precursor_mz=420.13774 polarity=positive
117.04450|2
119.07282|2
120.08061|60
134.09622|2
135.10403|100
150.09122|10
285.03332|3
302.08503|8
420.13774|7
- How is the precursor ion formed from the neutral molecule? [M+H]+
- Formula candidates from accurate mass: C23H21N3O3S (+0.2 ppm), C10H20F3N9O4S (-1.5 ppm), C10H23ClF5N7OS (+2.7 ppm), C10H26ClN9O3S2 (+3.8 ppm); 93 CHNOPSFCl formulas within 5 ppm
- Top-ranked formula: C23H21N3O3S
- Annotate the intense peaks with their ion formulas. 135.10403 C9H13N+; 120.08061 C8H10N+
- Annotated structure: CCc1ccccc1N(C)S(=O)(=O)c1ccccc1-c1nc(-c2ccccc2)no1
- Compound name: N-(2-ETHYLPHENYL)-N-METHYL-2-(3-PHENYL-1,2,4-OXADIAZOL-5-YL)BENZENE-1-SULFONAMIDE
- Which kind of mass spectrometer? Orbitrap ID-X
- Energy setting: merged NCE 20/30/60
